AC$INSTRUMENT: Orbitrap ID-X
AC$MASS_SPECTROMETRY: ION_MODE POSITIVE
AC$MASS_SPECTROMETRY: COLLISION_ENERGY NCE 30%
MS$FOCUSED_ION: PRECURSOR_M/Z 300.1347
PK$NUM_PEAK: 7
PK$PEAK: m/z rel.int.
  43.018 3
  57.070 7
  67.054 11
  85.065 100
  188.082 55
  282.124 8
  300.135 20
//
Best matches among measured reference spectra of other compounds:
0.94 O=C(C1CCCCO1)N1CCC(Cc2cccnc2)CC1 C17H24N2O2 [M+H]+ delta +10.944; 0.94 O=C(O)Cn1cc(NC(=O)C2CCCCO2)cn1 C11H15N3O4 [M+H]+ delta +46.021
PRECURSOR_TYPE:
[M+H]+
Monoisotopic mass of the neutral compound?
299.1270
Formula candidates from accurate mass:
C16H17N3O3 (+1.4 ppm), C13H21ClF3NO (+3.5 ppm), C13H24ClF2NS (-3.9 ppm), C12H21F3NO2P (+4.1 ppm), C15H22ClNO3 (-4.7 ppm); 16 CHNOPSFCl formulas within 5 ppm
What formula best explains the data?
C16H17N3O3
Structure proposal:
O=C(Nc1ncc(Oc2ccccc2)cn1)C1CCCCO1
